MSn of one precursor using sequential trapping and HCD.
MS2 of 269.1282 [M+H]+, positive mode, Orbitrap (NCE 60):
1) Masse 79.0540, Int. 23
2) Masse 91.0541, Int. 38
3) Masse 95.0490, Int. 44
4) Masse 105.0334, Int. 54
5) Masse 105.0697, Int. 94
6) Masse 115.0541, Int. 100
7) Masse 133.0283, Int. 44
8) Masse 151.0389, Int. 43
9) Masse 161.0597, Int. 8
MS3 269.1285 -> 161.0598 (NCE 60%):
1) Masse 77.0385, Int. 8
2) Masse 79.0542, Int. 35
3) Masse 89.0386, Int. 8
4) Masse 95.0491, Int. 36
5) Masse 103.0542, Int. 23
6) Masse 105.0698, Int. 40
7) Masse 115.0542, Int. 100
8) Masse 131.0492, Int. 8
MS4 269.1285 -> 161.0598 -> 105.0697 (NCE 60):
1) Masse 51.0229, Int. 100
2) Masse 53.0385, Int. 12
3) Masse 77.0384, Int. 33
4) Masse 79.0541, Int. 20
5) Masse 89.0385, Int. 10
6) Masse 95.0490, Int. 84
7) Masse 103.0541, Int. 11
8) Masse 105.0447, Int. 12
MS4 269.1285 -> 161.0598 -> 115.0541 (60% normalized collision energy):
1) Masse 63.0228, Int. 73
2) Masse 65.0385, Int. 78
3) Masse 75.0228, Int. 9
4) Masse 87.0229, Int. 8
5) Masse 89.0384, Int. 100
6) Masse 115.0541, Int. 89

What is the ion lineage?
C16H17N2O2+ -(C6H8N2)-> C10H9O2+ -(C2O2)-> C8H9+
C16H17N2O2+ -(C6H8N2)-> C10H9O2+ -(CH2O2)-> C9H7+
Write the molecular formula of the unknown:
C16H16N2O2
In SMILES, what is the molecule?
CN(C(=O)c1ccccc1OC1CC1)c1ccccn1
